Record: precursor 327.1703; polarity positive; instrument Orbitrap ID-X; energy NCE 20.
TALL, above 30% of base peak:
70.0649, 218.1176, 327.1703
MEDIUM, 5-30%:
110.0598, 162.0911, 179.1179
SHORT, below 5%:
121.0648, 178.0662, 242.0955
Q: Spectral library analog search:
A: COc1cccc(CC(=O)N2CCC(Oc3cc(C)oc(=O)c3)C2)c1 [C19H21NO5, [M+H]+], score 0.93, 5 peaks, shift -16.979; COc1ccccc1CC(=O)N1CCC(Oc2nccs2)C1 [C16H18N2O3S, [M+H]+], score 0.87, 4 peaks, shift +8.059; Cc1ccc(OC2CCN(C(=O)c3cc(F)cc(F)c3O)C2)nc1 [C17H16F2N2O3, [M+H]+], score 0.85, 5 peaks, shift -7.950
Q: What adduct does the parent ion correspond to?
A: [M+H]+
Q: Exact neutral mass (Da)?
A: 326.1630
Q: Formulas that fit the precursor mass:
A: C19H22N2O3 (-0.1 ppm), C17H24F2N2S (+0.6 ppm), C16H23FN2O4 (-3.6 ppm); 18 CHNOPSFCl formulas within 5 ppm
Q: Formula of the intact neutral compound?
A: C19H22N2O3
Q: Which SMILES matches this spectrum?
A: COc1ccc(CC(=O)N2CCC(Oc3ccc(C)cn3)C2)cc1
